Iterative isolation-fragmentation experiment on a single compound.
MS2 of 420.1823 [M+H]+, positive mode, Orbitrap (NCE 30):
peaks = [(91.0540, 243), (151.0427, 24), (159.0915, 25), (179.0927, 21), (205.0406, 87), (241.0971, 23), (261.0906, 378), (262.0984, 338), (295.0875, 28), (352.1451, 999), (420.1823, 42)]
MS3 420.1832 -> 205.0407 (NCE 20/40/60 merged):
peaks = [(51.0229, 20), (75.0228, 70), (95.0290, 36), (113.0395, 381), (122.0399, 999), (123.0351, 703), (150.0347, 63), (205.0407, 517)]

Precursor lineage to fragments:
C23H23FN5O2+ -(C13H17N3)-> C10H6FN2O2+
- Deduce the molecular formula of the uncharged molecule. C23H22FN5O2
- Resolved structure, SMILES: O=C(NCCCn1ccnc1)c1nn(-c2ccc(F)cc2)cc1OCc1ccccc1
